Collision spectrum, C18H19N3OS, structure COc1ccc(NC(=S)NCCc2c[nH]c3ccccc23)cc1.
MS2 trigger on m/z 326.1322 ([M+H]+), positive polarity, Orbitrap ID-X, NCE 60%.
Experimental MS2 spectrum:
strong (>30%): 233.0706 205.0758 169.0572 138.0709 130.0284 105.0331 [C7H5O+] 95.0487 [C6H7O+]
